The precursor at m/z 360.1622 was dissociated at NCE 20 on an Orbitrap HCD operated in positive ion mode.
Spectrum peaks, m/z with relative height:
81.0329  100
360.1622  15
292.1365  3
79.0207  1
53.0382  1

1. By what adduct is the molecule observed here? [M+H]+
2. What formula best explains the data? C20H25NO3S
3. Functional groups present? amide, thioether, benzene ring, piperidine, furan
4. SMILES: Cc1ccccc1OCC(=O)N1CCC(CSCc2ccco2)CC1
